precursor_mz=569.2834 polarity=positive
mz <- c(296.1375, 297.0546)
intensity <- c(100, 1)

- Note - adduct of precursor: [2M+Na]+
- What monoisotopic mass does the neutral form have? 273.1477
- what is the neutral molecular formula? C15H19N3O2
- Key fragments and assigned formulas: 296.1375 C15H19N3NaO2+
- MS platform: Bruker timsTOF Pro 2
- Which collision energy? 20 eV
- CCS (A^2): 236.0
